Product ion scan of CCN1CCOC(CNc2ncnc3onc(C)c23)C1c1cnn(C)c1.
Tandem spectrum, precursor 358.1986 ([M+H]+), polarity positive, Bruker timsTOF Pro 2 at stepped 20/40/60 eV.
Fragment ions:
70.0657 10
72.0813 25
95.0609 30
107.0245 11
109.0765 36
125.0714 27
126.0919 10
137.0713 10
196.1447 48
208.1448 100
313.1410 16
358.1990 47
